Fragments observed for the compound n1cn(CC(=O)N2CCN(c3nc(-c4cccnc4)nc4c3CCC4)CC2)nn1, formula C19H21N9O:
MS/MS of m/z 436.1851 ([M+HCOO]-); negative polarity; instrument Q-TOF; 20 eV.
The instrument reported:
peak_mz	Relative
280.156	67
335.162	8
390.179	100
